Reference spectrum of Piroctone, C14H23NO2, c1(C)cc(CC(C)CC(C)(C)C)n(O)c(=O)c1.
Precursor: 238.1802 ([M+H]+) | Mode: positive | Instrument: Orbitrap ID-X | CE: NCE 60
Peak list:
strong (>30%): 53.0385 [C4H5+] 57.0698 [C4H9+] 94.0650 [C6H8N+] 123.0678 [C7H9NO+] 140.0706 [C7H10NO2+]
medium (5-30%): 67.0540 95.0490 139.0628 [C7H9NO2+]
